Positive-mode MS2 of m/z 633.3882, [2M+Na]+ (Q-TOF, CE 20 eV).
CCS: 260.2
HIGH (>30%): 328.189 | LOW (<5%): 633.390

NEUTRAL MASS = 305.1991
FORMULA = C18H27NO3
FRAGMENTS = 328.189 C18H27NNaO3+
